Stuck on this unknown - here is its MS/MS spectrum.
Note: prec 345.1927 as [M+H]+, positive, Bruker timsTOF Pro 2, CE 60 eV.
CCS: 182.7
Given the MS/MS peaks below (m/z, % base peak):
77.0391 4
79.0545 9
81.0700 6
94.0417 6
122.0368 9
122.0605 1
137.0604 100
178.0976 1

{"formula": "C18H24N4O3", "name": "2-(dimethylamino)-6-[1-(5-ethyl-3-methylfuran-2-carbonyl)pyrrolidin-3-yl]pyrimidin-4-ol", "smiles": "CCc1cc(C)c(C(=O)N2CCC(c3cc(O)nc(N(C)C)n3)C2)o1"}
